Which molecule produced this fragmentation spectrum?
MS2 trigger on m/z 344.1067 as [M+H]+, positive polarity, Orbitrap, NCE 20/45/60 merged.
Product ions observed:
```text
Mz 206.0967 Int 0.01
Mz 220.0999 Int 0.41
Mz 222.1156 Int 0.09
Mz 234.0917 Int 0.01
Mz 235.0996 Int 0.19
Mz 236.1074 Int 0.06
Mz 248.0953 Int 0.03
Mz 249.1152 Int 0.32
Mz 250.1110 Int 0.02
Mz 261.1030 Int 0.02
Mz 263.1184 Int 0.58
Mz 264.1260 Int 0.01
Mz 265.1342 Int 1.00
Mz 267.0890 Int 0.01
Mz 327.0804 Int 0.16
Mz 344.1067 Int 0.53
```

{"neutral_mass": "343.0991", "precursor_ion": "C17H18N3O3S+", "fragments": "265.1342 C17H17N2O+, 263.1184 C17H15N2O+, 249.1152 C17H15NO+", "formula": "C17H17N3O3S", "rdbe": "11", "groups": "methoxy; sulfonamide; benzene ring; pyridine", "name": "Enpp-1-IN-1", "smiles": "COc1ccc2c(-c3ccc(CNS(N)(=O)=O)cc3)ccnc2c1"}
